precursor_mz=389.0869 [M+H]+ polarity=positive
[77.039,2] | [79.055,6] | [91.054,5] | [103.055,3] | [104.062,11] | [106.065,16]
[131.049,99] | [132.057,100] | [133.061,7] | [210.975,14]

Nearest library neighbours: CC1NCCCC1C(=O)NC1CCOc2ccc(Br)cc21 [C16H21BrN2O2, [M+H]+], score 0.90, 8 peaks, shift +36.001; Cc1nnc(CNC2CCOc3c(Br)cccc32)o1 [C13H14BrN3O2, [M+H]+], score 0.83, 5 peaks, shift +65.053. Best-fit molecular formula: C19H21BrN2O2. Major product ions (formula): 210.975 C9H8BrO+, 132.057 C9H8O+, 131.049 C9H7O+, 106.065 C7H8N+, 104.062 C8H8+. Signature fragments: 91.054 = benzyl/tropylium; 77.039 = phenyl. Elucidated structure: c1cccc(C(N)C(C)C(=O)NC2CCOc3ccc(Br)cc32)c1. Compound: 3-amino-N-(6-bromo-3,4-dihydro-2H-1-benzopyran-4-yl)-2-methyl-3-phenylpropanamide. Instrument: Bruker timsTOF Pro 2. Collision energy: 60 eV. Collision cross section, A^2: 186.3.
